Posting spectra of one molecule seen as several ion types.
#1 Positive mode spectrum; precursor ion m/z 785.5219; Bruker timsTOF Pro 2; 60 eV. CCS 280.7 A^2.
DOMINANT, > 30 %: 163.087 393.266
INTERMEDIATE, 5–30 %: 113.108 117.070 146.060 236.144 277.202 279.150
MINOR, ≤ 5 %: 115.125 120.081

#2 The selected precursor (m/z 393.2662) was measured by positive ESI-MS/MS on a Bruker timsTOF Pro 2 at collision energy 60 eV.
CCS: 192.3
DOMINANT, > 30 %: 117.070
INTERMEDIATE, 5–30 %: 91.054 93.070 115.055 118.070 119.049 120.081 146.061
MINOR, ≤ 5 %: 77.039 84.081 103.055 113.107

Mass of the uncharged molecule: 392.2573 from 785.5219 as [2M+H]+, 392.2589 from 393.2662 as [M+H]+.
{"formula": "C24H32N4O", "fragments": "from the [M+H]+ precursor, 146.061 C9H8NO+; 120.081 C8H10N+; 117.070 C9H9+; 115.055 C9H7+; 91.054 C7H7+", "smiles": "CCN1CCN(Cc2ccc(CNC(=O)NC3CCc4ccccc43)cc2)CC1"}
